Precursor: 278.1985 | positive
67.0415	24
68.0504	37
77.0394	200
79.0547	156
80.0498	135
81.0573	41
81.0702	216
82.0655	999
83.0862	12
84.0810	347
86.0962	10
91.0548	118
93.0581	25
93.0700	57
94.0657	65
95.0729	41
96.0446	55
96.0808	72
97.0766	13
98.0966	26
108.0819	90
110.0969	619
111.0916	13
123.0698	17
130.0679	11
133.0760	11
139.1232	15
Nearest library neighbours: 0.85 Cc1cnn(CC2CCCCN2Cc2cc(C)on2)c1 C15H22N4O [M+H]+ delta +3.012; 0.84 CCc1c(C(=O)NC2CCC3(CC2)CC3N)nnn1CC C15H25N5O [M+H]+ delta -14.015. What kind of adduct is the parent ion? [M+H]+. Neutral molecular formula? C14H23N5O. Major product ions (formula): 110.0969 C7H12N+, 84.0810 C5H10N+, 82.0655 C5H8N+. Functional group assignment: amide; secondary amine; pyrrolidine. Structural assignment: CCc1c(C(=O)NC2CCNC23CCC3)nnn1CC. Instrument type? Bruker timsTOF Pro 2. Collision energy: 60 eV. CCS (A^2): 168.5.
